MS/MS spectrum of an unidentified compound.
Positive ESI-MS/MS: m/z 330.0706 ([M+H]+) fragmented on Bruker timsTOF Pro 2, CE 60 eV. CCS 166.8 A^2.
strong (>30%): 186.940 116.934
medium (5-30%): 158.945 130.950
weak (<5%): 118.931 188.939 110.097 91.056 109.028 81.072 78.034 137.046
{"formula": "C14H20BrNO3", "smiles": "Cc1oc(Br)cc1C(=O)N1CCCC(CCO)CC1", "name": "2-[1-(5-bromo-2-methylfuran-3-carbonyl)azepan-4-yl]ethan-1-ol"}
